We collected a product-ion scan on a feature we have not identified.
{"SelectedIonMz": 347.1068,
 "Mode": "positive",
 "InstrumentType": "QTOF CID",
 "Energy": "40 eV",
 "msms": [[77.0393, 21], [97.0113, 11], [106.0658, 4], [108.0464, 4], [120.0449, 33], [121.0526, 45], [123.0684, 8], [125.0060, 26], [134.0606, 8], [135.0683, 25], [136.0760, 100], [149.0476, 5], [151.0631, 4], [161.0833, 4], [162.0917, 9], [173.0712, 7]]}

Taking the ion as [M+H]+, the neutral mass is 347.1068 - 1.0073 = 346.0995 Da.
Within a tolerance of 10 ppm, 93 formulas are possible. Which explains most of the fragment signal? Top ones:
C10H18N8O2S2 +0.3 ppm, 100%
C14H19FN2O5S -1.0 ppm, 100%
C15H12F2N6O2 +1.6 ppm, 100%
C12H13F3N6O3 -1.7 ppm, 100%
C17H18N2O4S +2.3 ppm, 100%
Coverage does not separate C17H18N2O4S from C10H18N8O2S2; the formula is C17H18N2O4S (+2.3 ppm, RDBE 10).
Fragment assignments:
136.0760 C8H10NO+, loss of C9H9NO3S
135.0683 C8H9NO+, loss of C9H10NO3S
125.0060 C6H5OS+, loss of C11H14N2O3
121.0526 C7H7NO+, loss of C10H12NO3S
120.0449 C7H6NO+, loss of C10H13NO3S
97.0113 C5H5S+, loss of C12H14N2O4
77.0393 C6H5+, loss of C11H14N2O4S; phenyl
Possible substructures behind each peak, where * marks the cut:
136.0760 *CN(*)c1ccccc1OC
135.0683 *CN(*)c1ccccc1OC
121.0526 *N(*)c1ccccc1OC
120.0449 *N(*)c1ccccc1OC
We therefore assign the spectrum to COc1ccccc1N1CCC(NS(=O)(=O)c2ccccc2)C1=O, a compound of formula C17H18N2O4S.
